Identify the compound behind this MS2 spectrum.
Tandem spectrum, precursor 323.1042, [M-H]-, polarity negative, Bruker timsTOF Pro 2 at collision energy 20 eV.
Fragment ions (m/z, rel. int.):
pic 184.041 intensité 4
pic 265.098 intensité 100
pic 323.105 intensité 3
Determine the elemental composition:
C18H16N2O4
Can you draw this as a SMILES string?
Cc1c[nH]cc1C(=O)Nc1ccc(OCC(=O)O)c2ccccc12
